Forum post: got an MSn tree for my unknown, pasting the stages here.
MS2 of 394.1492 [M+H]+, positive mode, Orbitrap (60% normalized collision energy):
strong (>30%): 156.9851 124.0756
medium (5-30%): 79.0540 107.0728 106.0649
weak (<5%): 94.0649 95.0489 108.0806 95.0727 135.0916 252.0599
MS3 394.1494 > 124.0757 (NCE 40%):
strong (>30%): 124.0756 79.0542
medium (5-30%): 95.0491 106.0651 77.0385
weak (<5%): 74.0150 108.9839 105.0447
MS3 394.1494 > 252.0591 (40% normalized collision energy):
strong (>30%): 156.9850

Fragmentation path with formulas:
C20H23ClF2N3O+ -(C13H13ClF2N2)-> C7H10NO+
C20H23ClF2N3O+ -(C7H11FN2)-> C13H12ClFNO+
Question: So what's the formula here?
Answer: C20H22ClF2N3O
Question: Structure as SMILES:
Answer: Cc1ccc(CNCC2(F)CCN(C(=O)c3ccc(F)c(Cl)c3)CC2)nc1
Question: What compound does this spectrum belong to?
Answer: Befiradol
